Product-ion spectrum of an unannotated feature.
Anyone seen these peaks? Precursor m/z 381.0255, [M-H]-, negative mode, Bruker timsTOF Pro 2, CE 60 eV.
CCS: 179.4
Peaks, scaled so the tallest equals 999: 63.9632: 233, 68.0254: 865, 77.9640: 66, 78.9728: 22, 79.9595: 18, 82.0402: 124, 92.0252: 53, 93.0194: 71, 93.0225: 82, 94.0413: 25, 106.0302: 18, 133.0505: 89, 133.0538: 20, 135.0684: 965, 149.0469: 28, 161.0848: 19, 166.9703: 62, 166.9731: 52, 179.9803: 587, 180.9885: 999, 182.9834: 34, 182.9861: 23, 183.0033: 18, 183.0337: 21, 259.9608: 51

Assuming [M-H]-, subtracting the adduct gives 381.0255 + 1.0073 = 382.0328 Da for the neutral.
formula_candidates=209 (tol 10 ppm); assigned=C15H15ClN4O2S2; error=+0.7 ppm; rdbe=10
Peak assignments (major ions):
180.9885 C9H6ClS-, loss of C6H8N4O2S
179.9803 C9H5ClS-, loss of C6H9N4O2S
135.0684 C6H7N4-, loss of C9H7ClO2S2
93.0194 C3HN4-, loss of C12H13ClO2S2
92.0252 C4H2N3-, loss of C11H12ClNO2S2
82.0402 C3H4N3-, loss of C12H10ClNO2S2
77.9640 NO2S-, loss of C15H14ClN3S
68.0254 C2H2N3-, loss of C13H12ClNO2S2
63.9632 O2S-, loss of C15H14ClN4S
Explained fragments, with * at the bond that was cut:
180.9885 *c1c(C)sc2ccc(Cl)cc12
179.9803 *c1c(C)sc2ccc(Cl)cc12
135.0684 *NC1CCCn2ncnc21
92.0252 *CCn1ncnc1*
Result: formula C15H15ClN4O2S2, SMILES c1(S(=O)(=O)NC2CCCn3ncnc32)c(C)sc2ccc(Cl)cc12
